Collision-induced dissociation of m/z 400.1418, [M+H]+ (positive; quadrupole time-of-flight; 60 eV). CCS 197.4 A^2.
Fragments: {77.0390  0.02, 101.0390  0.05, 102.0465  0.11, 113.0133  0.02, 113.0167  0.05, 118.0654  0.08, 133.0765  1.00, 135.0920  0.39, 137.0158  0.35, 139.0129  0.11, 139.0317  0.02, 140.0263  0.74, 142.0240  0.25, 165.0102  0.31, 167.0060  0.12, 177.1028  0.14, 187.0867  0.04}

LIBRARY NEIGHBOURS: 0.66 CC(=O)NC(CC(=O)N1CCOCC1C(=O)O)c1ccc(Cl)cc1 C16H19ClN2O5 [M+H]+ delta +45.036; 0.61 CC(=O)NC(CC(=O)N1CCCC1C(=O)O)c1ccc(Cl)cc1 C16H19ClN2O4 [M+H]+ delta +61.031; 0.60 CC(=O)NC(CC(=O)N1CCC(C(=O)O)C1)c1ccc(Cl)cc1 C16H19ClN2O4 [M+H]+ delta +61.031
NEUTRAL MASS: 399.1350
FORMULA: C21H22ClN3O3
FRAGMENTS: 165.0102 C9H6ClO+; 140.0263 C7H7ClN+; 137.0158 C8H6Cl+; 135.0920 C8H11N2+; 133.0765 C8H9N2+
SMILES: CC(=O)NC(CC(=O)Nc1ccc2c(c1)CCN2C(C)=O)c1ccc(Cl)cc1
NAME: N-(1-acetyl-2,3-dihydro-1H-indol-5-yl)-3-(4-chlorophenyl)-3-acetamidopropanamide
